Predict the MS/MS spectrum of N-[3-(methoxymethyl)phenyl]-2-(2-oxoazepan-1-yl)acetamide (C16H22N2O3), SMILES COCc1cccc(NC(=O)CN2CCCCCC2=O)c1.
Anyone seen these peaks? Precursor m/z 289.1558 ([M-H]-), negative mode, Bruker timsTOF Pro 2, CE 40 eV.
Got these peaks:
<productMz>289.1522 193.0997 136.0768 106.0679</productMz>
<int>7 23 100 15</int>
